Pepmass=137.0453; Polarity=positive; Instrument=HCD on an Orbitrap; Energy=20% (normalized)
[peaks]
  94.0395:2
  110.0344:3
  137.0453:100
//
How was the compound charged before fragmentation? [M+H]+
neutral_monoisotopic_mass: 136.0385
Which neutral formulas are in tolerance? C5H12S2 (-0.1 ppm), C5H4N4O (-3.6 ppm)
Anyone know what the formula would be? C5H4N4O
